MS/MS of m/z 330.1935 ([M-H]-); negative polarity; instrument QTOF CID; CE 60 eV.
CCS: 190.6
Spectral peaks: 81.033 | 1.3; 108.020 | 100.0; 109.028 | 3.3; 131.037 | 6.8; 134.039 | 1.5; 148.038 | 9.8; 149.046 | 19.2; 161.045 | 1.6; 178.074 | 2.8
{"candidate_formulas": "C17H25N5O2 (-0.1 ppm), C14H26FN5O3 (-3.6 ppm), C12H25F4N5O (+3.8 ppm), C15H30N3O3P (-5.1 ppm); 15 CHNOPSFCl formulas within 10 ppm", "formula": "C17H25N5O2", "groups": "amide", "smiles": "O=C(CCCC1CCCCC1)NCCc1nnc2c(=O)[nH]ccn12"}
